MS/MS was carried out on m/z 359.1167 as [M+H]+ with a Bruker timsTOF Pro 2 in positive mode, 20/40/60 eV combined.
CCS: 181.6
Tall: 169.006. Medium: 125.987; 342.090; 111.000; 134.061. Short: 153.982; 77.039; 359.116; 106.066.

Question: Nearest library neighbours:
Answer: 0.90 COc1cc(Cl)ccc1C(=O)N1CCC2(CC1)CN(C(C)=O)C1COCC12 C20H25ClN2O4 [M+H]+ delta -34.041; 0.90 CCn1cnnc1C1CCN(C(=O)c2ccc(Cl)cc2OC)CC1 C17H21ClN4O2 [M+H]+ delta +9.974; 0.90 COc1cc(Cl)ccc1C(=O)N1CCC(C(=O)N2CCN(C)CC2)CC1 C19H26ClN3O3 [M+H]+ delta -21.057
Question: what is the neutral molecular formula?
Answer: C19H19ClN2O3
Question: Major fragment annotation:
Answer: 342.090 C19H17ClNO3+; 169.006 C8H6ClO2+; 125.987 C6H3ClO+
Question: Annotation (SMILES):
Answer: COc1cc(Cl)ccc1C(=O)N(Cc1cccc(C(N)=O)c1)C1CC1
